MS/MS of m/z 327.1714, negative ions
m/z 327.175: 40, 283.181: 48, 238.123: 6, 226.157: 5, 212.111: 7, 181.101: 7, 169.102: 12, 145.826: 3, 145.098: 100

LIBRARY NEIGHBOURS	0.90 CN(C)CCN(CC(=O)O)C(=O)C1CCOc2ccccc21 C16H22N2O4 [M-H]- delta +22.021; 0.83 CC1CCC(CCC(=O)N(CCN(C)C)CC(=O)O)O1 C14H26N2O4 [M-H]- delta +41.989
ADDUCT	[M-H]-
FORMULA	C19H24N2O3
FRAGMENTS	283.181 C18H23N2O-, 238.123 C16H16NO-, 145.098 C6H13N2O2-
SMILES	CC(C(=O)N(CCN(C)C)CC(=O)O)c1ccc2ccccc2c1
INSTRUMENT	Bruker timsTOF Pro 2
COLLISION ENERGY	20 eV
CCS	198.1
